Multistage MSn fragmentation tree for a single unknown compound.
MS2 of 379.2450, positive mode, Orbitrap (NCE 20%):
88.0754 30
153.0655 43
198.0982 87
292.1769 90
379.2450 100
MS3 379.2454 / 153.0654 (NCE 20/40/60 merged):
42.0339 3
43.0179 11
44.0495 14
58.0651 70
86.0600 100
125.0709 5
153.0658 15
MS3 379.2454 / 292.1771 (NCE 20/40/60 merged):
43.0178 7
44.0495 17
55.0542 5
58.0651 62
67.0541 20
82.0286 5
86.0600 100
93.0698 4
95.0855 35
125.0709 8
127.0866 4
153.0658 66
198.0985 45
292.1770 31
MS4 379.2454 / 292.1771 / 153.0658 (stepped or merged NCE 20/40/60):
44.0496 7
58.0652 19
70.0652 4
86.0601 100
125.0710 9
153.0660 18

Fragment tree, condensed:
C18H31N6O3+, minus C11H22N4O gives C7H9N2O2+
C18H31N6O3+, minus C4H9NO gives C14H22N5O2+, minus C7H13N3 gives C7H9N2O2+
Adduct	[M+H]+
Formula	C18H30N6O3
Smiles	CN(C)C(=O)Cn1cc(C(=O)NCC2(N3CCOCC3)CCCCC2)nn1
